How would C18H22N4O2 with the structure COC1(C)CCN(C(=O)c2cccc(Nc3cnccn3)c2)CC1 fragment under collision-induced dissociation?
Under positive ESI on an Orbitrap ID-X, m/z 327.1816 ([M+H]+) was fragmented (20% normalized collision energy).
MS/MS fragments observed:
(198.0661,811)
(215.0929,28)
(227.0929,168)
(239.0930,23)
(295.1557,1000)
(327.1818,58)
